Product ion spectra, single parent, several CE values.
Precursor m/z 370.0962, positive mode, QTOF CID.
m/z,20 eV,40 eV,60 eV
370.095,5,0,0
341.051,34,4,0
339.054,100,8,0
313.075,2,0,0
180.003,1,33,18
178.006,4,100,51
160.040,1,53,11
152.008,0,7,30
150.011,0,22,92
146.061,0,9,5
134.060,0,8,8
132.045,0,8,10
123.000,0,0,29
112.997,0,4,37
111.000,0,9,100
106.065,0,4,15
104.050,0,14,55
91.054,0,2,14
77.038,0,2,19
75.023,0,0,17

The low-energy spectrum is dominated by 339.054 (C18H12ClN2O3+), the high-energy spectrum by 111.000 (C6H4Cl+).
Question: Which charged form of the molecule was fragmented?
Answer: [M+H]+
Question: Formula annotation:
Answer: C19H16ClN3O3
Question: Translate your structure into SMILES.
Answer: CNC(=O)c1cccc(NC(=O)c2cc(-c3cccc(Cl)c3)no2)c1C
